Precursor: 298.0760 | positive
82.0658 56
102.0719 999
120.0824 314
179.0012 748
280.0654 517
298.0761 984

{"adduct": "[M+H]+", "formula": "C13H13ClFN3O2", "precursor_ion": "C13H14ClFN3O2+", "fragments": "280.0654 C13H12ClFN3O+, 179.0012 C8H4ClN2O+, 102.0719 C5H9FN+", "smiles": "c12cc(Cl)ccc1[nH]nc2C(=O)N1CC(F)CC1CO", "instrument": "Bruker timsTOF Pro 2", "collision_energy": "20 eV", "ccs": "165.6"}
